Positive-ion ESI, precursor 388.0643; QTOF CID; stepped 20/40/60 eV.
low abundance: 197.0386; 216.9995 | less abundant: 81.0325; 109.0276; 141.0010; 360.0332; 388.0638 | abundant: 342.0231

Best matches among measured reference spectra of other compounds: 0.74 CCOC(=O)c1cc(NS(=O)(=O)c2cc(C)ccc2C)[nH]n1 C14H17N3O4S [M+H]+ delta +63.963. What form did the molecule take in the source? [M+H]+. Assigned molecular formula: C14H17N3O6S2. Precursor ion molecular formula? C14H18N3O6S2+. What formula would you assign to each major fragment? 360.0332 C12H14N3O6S2+; 342.0231 C12H12N3O5S2+; 216.9995 C8H9O3S2+; 141.0010 C6H5O2S+. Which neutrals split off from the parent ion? C2H4 (ethylene) to 360.0332, C2H6O (ethanol) to 342.0231. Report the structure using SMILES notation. C(C)OC(=O)c1cc(NS(=O)(=O)c2ccc(S(=O)(=O)CC)cc2)[nH]n1. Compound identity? ethyl 5-[4-(ethanesulfonyl)benzenesulfonamido]-1H-pyrazole-3-carboxylate.
